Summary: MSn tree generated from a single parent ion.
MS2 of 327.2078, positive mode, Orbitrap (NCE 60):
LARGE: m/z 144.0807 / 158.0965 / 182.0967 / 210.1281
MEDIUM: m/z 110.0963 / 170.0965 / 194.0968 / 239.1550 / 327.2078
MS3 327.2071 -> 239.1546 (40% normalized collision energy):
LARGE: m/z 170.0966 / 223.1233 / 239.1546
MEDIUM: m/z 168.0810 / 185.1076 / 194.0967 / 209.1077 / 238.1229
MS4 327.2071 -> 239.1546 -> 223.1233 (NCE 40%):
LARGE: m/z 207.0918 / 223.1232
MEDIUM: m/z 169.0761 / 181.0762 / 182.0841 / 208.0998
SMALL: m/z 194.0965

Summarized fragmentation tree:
C20H27N2O2+ -(C4H8O2)-> C16H19N2+ -(CH4)-> C15H15N2+
Which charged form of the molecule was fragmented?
[M+H]+
Provide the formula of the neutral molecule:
C20H26N2O2
Write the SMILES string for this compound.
CCC1C2CC3C4N(C)c5ccccc5C45CC(C2C5O)N3C1O
Putative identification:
(+)-Ajmaline
From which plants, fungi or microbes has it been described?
Rauvolfia serpentina, Rauvolfia volkensii and others
